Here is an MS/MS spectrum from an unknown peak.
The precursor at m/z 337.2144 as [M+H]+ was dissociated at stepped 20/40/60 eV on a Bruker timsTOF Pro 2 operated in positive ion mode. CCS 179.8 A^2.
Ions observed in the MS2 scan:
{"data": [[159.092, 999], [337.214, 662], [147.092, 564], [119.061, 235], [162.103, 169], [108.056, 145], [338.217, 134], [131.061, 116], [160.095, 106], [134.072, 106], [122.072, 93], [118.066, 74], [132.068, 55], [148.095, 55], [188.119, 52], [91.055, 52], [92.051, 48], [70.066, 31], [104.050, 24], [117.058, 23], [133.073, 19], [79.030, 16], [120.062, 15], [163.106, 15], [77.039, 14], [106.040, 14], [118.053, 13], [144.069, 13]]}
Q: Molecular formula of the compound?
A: C19H24N6
Q: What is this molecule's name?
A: N-[(1-ethyl-1H-1,3-benzodiazol-2-yl)methyl]-1-(pyrimidin-2-yl)piperidin-4-amine
Q: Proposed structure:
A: N(Cc1nc2ccccc2n1CC)C1CCN(c2ncccn2)CC1
